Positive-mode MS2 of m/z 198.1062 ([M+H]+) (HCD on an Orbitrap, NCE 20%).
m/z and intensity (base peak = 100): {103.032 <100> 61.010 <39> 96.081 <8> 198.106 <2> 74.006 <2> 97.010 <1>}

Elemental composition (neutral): C9H15N3S. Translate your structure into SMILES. C#CC(C)(C)N1CN=C(SC)NC1.
